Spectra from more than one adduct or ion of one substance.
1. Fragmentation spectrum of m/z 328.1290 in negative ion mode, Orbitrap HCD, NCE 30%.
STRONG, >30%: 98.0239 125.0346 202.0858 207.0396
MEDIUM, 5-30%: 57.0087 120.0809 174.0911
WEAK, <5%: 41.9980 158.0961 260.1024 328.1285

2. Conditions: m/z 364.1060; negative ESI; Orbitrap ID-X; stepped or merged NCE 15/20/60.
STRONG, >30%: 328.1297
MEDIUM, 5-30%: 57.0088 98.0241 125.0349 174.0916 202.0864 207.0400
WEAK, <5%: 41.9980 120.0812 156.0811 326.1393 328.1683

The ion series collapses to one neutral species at 329.1363 from 328.1290 as [M-H]-; 329.1366 from 364.1060 as [M+Cl]-.
Formula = C17H19N3O4
Fragments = from the [M-H]- precursor, 207.0396 C9H7N2O4-, 202.0858 C12H12NO2-, 174.0911 C11H12NO-, 125.0346 C5H5N2O2-, 98.0239 C4H4NO2-
Smiles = Cc1ccc(NC(=O)CCC(=O)NNC(=O)c2ccco2)c(C)c1
